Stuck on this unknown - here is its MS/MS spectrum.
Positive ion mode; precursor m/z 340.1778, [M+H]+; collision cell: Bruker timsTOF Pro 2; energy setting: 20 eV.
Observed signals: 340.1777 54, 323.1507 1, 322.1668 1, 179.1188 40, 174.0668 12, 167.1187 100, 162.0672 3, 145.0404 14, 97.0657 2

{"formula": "C18H21N5O2", "smiles": "Cn1nccc1C1OCCCC1CNC(=O)c1cc2cccnc2[nH]1"}
